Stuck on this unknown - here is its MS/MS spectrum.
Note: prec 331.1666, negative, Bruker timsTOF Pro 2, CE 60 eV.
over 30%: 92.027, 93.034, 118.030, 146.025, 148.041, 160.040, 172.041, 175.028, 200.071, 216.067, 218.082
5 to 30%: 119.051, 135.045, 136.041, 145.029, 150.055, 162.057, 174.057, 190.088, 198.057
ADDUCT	[M-H]-
FORMULA	C18H24N2O4
RDBE	8
SMILES	CC(C)=CCOc1cccc(C(=O)N2CCCC(O)(C(N)=O)C2)c1
NAME	3-hydroxy-1-{3-[(3-methylbut-2-en-1-yl)oxy]benzoyl}piperidine-3-carboxamide
